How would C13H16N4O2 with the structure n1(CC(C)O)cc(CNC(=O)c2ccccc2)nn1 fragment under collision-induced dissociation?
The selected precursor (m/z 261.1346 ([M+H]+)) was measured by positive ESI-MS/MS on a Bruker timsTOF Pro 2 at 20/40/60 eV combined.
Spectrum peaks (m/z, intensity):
{"mz": [68.050, 77.039, 94.065, 105.034, 112.076, 122.060, 158.060, 261.135], "intensity": [5, 70, 5, 100, 14, 7, 3, 19], "assignment": ["", "C6H5+", "C6H8N+", "C7H5O+", "", "C7H8NO+", "", "C13H17N4O2+"]}
CCS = 162.6
